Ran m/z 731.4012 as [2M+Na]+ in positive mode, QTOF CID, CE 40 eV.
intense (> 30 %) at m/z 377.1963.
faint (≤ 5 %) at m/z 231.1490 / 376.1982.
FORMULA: C20H26N4O2
GROUPS: amide; tertiary amine; benzene ring; piperidine
SMILES: c1(C2CCCCN2CC(=O)N(C)c2ccccc2)nnc(C2CCC2)o1
NAME: 2-[2-(5-cyclobutyl-1,3,4-oxadiazol-2-yl)piperidin-1-yl]-N-methyl-N-phenylacetamide
